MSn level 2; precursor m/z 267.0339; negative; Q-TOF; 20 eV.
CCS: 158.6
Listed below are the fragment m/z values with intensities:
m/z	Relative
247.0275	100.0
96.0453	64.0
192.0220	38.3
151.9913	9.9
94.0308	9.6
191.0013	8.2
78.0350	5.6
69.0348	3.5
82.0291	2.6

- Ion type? [M-H]-
- Anyone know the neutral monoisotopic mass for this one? 268.0415
- Composition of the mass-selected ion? C12H9ClFN2O2-
- Label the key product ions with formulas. 247.0275 C12H8ClN2O2-, 151.9913 C7H3ClNO-, 96.0453 C5H6NO-, 78.0350 C5H4N-
- Calculated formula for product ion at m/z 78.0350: C5H4N-
- Neutral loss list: FH (hydrogen fluoride) to 247.0275
- Based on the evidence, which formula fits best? C12H10ClFN2O2
- How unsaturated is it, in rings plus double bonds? 8
- Functional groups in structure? amide, benzene ring, aryl fluoride, aryl chloride
- Please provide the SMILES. Cc1cc(CC(=O)Nc2ccc(Cl)cc2F)no1
